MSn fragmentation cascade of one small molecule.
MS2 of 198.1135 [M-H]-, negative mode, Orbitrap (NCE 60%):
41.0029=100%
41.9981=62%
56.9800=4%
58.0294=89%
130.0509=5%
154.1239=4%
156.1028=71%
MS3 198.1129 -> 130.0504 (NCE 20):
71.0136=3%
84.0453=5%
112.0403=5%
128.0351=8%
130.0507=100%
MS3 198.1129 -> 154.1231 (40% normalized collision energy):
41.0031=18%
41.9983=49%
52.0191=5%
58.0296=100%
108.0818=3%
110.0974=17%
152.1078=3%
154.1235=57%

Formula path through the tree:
C10H16NO3- -(C5H8)-> C5H8NO3-
C10H16NO3- -(CO2)-> C9H16NO-
1. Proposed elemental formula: C10H17NO3
2. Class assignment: Carboxylic acids and derivatives
3. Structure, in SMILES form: O=C(O)C1(NC(C)=O)CCC(C)CC1
